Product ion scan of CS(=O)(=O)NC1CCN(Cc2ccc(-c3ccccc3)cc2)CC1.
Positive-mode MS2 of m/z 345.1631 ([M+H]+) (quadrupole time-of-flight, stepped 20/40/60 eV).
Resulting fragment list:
>30%: m/z 167.086 [C13H11+]
5-30%: m/z 345.163 [C19H25N2O2S+], 165.070 [C13H9+], 152.063 [C12H8+], 125.016 [C5H5N2S+]
<5%: m/z 135.045
Ion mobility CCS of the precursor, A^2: 188.0
